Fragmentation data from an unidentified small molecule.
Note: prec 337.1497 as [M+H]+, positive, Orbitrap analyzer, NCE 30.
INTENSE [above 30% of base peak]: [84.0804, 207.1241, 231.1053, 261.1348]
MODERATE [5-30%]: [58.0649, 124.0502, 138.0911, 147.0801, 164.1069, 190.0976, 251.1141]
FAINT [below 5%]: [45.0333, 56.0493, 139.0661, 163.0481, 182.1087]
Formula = C15H20N4O5
Groups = carboxylic acid, amide, methoxy, piperidine
Smiles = O=C(O)c1cnc(C(=O)NC2CCN(C(=O)CCOC)CC2)cn1
